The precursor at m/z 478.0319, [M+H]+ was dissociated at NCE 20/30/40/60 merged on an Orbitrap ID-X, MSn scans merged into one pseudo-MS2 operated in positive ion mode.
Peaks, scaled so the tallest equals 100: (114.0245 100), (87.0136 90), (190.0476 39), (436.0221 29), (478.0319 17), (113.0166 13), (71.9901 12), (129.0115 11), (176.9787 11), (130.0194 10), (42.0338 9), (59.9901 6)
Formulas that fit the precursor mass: C18H13ClFN7O2S2 (+0.3 ppm), C15H13F6N3O4S2 (-1.1 ppm), C21H6F3N7O2S (-2.0 ppm); 219 CHNOPSFCl formulas within 5 ppm. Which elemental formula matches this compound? C15H13F6N3O4S2. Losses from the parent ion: C2H2O (ketene) to 436.0221. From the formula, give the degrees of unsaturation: 8. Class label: Benzene and substituted derivatives / Sulfanilides. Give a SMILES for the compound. S(=O)(=O)(Nc1ccc(C(O)(C(F)(F)F)C(F)(F)F)cc1)c1sc(NC(C)=O)nc1C.
